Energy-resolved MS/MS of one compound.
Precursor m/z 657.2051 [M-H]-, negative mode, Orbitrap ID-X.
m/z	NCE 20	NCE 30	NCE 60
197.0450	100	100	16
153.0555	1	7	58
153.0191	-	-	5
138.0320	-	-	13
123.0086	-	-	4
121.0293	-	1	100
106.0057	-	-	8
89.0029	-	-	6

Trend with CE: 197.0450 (C9H9O5-) dominant early, 121.0293 (C7H5O2-) dominant late.
Fragments	197.0450 C9H9O5-; 153.0555 C8H9O3-; 138.0320 C7H6O3-; 121.0293 C7H5O2-
Formula	C29H38O17
Class	Phenylpropanoids and polyketides > Tannins > Hydrolyzable tannins
Smiles	COc1cc(C(=O)OCC2(O)COC(OCC3OC(Oc4c(OC)cc(CO)cc4OC)C(O)C(O)C3O)C2O)cc(OC)c1O
